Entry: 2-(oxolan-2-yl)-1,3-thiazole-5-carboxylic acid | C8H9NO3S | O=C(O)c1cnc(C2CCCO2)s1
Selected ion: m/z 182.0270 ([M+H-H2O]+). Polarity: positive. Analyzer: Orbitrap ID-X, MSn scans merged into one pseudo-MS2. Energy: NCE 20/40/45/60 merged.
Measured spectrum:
strong (>30%): 182.0271 123.0136 136.0214
medium (5-30%): 138.0373 57.9871 167.0035 78.0338 96.0444 96.0027 66.0336 98.0056 58.9948
weak (<5%): 53.0383 180.0115 65.0385 97.0103 99.0140 137.0294
